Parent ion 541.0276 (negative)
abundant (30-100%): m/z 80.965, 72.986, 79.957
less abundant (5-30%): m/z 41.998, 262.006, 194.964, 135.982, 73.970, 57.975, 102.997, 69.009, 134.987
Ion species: [M-H]-. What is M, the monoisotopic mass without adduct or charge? 542.0348. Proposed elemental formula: C18H18N6O8S3. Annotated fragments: 80.965 HO3S-, 79.957 O3S-, 41.998 CNO-. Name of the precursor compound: Cefonicid. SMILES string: O=C(O)C1=C(CSc2nnnn2CS(=O)(=O)O)CSC2C(NC(=O)C(O)c3ccccc3)C(=O)N12. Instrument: Orbitrap ID-X, MSn scans merged into one pseudo-MS2. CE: NCE 20/30/40/60 merged.
